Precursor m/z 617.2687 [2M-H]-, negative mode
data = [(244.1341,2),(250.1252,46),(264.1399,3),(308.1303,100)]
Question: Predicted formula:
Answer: C16H20FNO4
Question: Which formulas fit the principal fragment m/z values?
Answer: 308.1303 C16H19FNO4-, 250.1252 C14H17FNO2-
Question: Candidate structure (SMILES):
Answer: O=C(O)COc1cccc(C(=O)NCC2CCCC(F)C2)c1
Question: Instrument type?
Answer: Bruker timsTOF Pro 2
Question: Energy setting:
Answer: 40 eV
Question: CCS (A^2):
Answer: 236.9
